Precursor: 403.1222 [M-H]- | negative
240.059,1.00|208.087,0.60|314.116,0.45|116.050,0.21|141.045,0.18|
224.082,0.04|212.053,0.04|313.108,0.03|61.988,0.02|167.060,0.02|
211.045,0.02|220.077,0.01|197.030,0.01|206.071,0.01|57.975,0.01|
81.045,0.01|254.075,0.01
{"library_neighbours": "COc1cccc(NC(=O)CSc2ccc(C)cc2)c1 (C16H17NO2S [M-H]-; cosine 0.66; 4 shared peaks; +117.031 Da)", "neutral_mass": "404.1307", "formula": "C22H20N4O2S", "fragments": "240.059 C13H10N3S-, 208.087 C13H10N3-, 116.050 C8H6N-", "groups": "amide, methoxy, thioether, benzene ring, pyrazole, pyrimidine", "smiles": "COc1ccc(NC(=O)CSc2cc(C)nc3c(-c4ccccc4)cnn23)cc1", "instrument": "Orbitrap ID-X", "collision_energy": "NCE 60"}
